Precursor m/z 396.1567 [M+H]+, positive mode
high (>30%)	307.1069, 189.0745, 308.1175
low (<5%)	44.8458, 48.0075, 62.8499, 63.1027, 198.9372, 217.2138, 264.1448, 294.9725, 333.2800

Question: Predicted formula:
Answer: C21H21N3O5
Question: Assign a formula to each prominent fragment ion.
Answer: 307.1069 C18H15N2O3+
Question: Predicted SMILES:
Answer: c1cc(C(=O)Nc2ccc(C(=O)NCC(=O)OC)cc2)cc2c1N(C(C)=O)CC2
Question: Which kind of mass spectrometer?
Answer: Bruker timsTOF Pro 2
Question: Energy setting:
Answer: 20 eV
Question: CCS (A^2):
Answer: 209.9
